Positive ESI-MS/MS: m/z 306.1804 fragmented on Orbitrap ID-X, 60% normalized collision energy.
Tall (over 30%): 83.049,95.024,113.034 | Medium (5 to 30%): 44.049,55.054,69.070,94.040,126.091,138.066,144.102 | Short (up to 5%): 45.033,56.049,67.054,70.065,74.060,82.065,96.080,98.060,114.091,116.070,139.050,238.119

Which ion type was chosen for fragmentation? [M+H]+. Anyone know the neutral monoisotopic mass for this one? 305.1739. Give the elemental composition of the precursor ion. C16H24N3O3+. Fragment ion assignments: 95.024 C4H3N2O+, 83.049 C5H7O+, 55.054 C4H7+. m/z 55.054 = C4H7+. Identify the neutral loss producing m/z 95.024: C12H21NO2. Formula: C16H23N3O3. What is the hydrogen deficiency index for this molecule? 7. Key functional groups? amide, morpholine, pyrazole. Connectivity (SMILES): C1OCCC12COCCN2C(=O)c1ccnn1C1CCCC1.
